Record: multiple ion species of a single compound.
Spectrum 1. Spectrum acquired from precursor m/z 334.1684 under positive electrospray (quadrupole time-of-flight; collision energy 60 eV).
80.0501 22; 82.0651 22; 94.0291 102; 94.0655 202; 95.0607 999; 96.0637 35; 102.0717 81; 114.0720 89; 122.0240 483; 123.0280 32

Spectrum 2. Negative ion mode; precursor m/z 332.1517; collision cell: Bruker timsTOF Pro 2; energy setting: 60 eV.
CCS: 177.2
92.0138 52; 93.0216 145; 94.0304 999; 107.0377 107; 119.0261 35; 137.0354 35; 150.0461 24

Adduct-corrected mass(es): 333.1611 from 334.1684 as [M+H]+; 333.1590 from 332.1517 as [M-H]-.
Q: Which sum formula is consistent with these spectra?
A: C16H20FN5O2
Q: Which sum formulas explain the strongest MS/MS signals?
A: from the [M+H]+ precursor, 122.0240 C6H4NO2+; 114.0720 C6H9FN+; 95.0607 C5H7N2+; 94.0655 C6H8N+; 94.0291 C5H4NO+
Q: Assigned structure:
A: Cn1ccnc1CN1CC(F)CC1CNC(=O)c1cccnc1O
